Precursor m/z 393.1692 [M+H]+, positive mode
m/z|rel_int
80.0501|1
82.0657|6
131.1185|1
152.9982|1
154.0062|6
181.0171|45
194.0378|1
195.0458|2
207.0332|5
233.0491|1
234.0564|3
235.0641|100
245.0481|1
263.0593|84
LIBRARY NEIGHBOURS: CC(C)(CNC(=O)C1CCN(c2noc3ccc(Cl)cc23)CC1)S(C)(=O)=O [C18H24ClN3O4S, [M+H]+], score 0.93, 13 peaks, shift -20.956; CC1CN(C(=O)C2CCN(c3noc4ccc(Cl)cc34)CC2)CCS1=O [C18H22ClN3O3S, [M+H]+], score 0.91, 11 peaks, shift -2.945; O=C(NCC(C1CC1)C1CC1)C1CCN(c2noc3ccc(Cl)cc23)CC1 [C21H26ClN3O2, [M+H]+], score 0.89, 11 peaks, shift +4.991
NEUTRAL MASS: 392.1615
CANDIDATE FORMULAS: C19H25ClN4O3 (+1.0 ppm), C14H25FN6O4S (-5.8 ppm), C14H22F6N4O2 (-7.1 ppm), C15H26F5N2O2P (-8.4 ppm); 125 CHNOPSFCl formulas within 10 ppm
FORMULA: C19H25ClN4O3
FRAGMENTS: 235.0641 C12H12ClN2O+; 181.0171 C8H6ClN2O+; 82.0657 C5H8N+
GROUPS: amide; benzene ring; piperidine; aryl chloride
SMILES: CCN(CC(=O)N(C)C)C(=O)C1CCN(c2noc3ccc(Cl)cc23)CC1
INSTRUMENT: Bruker timsTOF Pro 2
COLLISION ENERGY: 40 eV
CCS: 186.4
